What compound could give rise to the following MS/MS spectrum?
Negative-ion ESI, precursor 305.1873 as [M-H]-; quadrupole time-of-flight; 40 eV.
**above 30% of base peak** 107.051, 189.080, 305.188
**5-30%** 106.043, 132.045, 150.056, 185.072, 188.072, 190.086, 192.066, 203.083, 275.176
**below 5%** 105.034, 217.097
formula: C17H26N2O3
smiles: Cc1ccc(O)c(C(=O)NCC2CN(CC(C)C)CCO2)c1
